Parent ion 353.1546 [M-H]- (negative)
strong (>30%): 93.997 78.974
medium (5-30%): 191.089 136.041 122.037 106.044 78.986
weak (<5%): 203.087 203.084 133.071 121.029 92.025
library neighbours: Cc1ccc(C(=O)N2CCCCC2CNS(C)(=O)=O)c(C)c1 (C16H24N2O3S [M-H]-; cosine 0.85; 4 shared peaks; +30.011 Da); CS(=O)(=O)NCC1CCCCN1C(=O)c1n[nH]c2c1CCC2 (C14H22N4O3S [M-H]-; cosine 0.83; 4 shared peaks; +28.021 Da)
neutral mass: 354.1613
formula: C17H26N2O4S
precursor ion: C17H25N2O4S-
fragments: 136.041 C7H6NO2-, 106.044 C7H6O-, 93.997 CH4NO2S-, 78.986 CH3O2S-, 78.974 HNO2S-
groups: secondary amine, sulfonamide, benzene ring
smiles: CS(=O)(=O)NC1CCCCC1NCc1cccc2c1OCCCO2
instrument: Bruker timsTOF Pro 2
collision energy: 60 eV
ccs: 179.4
